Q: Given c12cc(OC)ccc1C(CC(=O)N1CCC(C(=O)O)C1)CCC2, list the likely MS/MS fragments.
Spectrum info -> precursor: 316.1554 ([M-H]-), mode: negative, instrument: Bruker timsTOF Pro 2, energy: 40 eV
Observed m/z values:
+ [<5%]: [186.068 [C12H10O2-]	201.091 [C13H13O2-]	203.094 [C12H13NO2-]]
++ [5-30%]: [272.167 [C17H22NO2-]]
+++ [>30%]: [114.056 [C5H8NO2-]	159.082 [C11H11O-]	218.119 [C13H16NO2-]]
